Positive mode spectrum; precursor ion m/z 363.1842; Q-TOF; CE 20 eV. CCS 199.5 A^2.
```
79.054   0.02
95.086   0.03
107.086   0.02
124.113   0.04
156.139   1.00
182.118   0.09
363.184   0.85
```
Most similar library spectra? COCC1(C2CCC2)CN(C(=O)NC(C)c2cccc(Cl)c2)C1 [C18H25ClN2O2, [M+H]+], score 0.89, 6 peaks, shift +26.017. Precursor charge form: [M+H]+. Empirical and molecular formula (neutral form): C20H27ClN2O2. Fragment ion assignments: 182.118 C10H16NO2+; 156.139 C9H18NO+; 124.113 C8H14N+. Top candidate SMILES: COCC1(C2CCC2)CN(C(=O)NC2CC(c3cccc(Cl)c3)C2)C1.
